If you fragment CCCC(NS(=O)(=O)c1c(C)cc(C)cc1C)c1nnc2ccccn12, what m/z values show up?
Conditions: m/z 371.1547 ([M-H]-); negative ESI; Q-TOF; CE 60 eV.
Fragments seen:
big peaks (over 30%): 91.030 118.041 | mid-size peaks (5 to 30%): 90.986 119.086 183.049 | small peaks (up to 5%): 106.008
